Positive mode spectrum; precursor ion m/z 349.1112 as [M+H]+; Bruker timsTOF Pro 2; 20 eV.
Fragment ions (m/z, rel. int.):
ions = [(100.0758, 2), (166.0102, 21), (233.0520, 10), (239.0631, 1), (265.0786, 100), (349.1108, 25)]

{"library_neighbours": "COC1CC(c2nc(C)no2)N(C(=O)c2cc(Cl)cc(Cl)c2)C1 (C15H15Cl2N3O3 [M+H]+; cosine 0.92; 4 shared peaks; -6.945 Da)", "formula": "C16H14F2N4O3", "fragments": "265.0786 C13H11F2N2O2+; 233.0520 C12H7F2N2O+; 166.0102 C8H2F2NO+", "smiles": "COC1CC(c2nc(C)no2)N(C(=O)c2c(F)cc(C#N)cc2F)C1"}
